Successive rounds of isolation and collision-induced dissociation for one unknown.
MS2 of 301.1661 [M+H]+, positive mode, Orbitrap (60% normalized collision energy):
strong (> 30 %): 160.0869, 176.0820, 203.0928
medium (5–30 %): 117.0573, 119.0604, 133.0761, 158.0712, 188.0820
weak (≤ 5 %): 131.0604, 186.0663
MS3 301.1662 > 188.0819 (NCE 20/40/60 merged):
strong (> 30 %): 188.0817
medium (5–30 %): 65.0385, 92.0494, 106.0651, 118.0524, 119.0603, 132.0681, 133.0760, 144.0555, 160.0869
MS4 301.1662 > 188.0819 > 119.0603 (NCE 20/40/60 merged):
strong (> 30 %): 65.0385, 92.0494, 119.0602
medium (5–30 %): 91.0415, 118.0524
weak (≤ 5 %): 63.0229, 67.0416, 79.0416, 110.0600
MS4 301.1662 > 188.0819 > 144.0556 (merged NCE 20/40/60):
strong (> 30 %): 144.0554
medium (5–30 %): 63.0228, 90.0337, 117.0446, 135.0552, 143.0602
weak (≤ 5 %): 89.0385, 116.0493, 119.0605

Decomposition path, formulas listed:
C16H21N4O2+ -(C6H11NO)-> C10H10N3O+ -(C3H3NO)-> C7H7N2+
C16H21N4O2+ -(C6H11NO)-> C10H10N3O+ -(C2H4O)-> C8H6N3+
Top-ranked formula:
C16H20N4O2
Elucidated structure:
Cn1cc(-c2cncc(C(=O)NC3CCC(O)CC3)c2)cn1
